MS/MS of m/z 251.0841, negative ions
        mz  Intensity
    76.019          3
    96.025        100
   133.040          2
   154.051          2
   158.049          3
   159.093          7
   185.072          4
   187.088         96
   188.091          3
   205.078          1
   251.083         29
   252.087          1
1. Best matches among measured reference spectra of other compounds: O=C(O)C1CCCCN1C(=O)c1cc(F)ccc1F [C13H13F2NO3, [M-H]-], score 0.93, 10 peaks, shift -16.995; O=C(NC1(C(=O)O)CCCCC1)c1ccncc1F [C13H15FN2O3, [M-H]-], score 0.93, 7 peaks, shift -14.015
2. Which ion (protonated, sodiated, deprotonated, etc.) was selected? [M-H]-
3. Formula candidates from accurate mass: C12H13FN2O3 (+1.4 ppm), C11H18ClFO3 (-5.8 ppm), C12H16N2O2S (-7.4 ppm), C12H16ClF3 (+8.4 ppm); 20 CHNOPSFCl formulas within 10 ppm
4. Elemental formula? C12H13FN2O3
5. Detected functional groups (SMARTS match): carboxylic acid, amide, pyridine, piperidine, aryl fluoride
6. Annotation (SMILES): O=C(O)C1CCCCN1C(=O)c1ccncc1F
7. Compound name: 1-(3-fluoropyridine-4-carbonyl)piperidine-2-carboxylic acid
8. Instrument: Bruker timsTOF Pro 2
9. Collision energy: 20 eV
